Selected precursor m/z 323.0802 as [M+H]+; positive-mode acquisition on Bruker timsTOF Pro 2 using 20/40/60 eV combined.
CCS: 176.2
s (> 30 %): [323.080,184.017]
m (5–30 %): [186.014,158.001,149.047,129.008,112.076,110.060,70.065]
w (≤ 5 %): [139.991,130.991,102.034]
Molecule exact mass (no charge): 322.0720
Which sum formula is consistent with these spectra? C15H15ClN2O4
Compound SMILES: c12cc(Cl)c(NC(=O)Cc3c(C)noc3C)cc1OCCO2
